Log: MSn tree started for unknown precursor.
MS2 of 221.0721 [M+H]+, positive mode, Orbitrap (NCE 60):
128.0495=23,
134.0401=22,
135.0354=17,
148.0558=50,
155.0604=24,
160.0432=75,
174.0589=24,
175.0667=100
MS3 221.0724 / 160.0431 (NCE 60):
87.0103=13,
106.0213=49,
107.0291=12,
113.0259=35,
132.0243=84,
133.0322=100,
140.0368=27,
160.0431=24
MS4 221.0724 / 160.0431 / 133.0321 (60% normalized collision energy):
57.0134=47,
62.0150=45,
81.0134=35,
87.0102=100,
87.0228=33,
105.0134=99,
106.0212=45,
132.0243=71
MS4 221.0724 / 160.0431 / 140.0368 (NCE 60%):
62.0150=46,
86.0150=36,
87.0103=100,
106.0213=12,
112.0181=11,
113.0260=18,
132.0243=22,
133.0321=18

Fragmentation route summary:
C11H10FN2O2+, minus C2H5O2 gives C9H5FN2+, minus CHN gives C8H4FN+
C11H10FN2O2+, minus C2H5O2 gives C9H5FN2+, minus FH gives C9H4N2+
formula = C11H9FN2O2
smiles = Cc1nc2cc(F)cc(C(=O)O)c2nc1C
name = 7-fluoro-2,3-dimethylquinoxaline-5-carboxylic acid
